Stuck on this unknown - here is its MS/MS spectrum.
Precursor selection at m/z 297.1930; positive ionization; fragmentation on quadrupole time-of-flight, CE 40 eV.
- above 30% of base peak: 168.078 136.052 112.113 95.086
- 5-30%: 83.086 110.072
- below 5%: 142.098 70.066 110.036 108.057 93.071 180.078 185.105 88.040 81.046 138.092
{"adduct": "[M+H]+", "formula": "C14H24N4O3", "groups": "alcohol, methoxy, urea, pyrazole", "smiles": "COCCn1ccc(NC(=O)N2CCCC(C)(O)CC2)n1", "name": "4-hydroxy-N-[1-(2-methoxyethyl)-1H-pyrazol-3-yl]-4-methylazepane-1-carboxamide"}
